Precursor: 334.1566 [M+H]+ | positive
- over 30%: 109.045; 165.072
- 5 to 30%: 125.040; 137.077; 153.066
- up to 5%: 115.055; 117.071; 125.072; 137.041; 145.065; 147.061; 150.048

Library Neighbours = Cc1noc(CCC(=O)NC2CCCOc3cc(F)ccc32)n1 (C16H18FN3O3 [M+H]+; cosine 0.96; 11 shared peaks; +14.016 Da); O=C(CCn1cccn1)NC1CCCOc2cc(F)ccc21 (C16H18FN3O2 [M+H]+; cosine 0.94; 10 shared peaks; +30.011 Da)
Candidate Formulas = C9H22ClF2N7O2 (+0.5 ppm), C17H20FN3O3 (+1.4 ppm), C17H23N3O2S (-5.3 ppm); 46 CHNOPSFCl formulas within 10 ppm
Formula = C17H20FN3O3
Fragments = 165.072 C10H10FO+, 153.066 C7H9N2O2+, 137.077 C9H10F+, 125.040 C7H6FO+, 109.045 C7H6F+
Rdbe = 9
Groups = amide; benzene ring; aryl fluoride
Smiles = Cc1noc(CCCC(=O)NC2CCCOc3cc(F)ccc32)n1
Name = N-(8-fluoro-2,3,4,5-tetrahydro-1-benzoxepin-5-yl)-4-(3-methyl-1,2,4-oxadiazol-5-yl)butanamide
Instrument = Bruker timsTOF Pro 2
Collision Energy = 40 eV
Ccs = 179.3
